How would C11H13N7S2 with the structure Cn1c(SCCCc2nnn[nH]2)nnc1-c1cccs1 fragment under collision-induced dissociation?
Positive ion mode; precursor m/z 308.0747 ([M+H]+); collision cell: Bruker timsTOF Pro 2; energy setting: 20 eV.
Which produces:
166.045:15 192.058:24 198.015:38[C7H8N3S2+] 211.017:15 217.055:43 238.048:100[C10H12N3S2+] 263.044:45
CCS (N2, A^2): 168.5
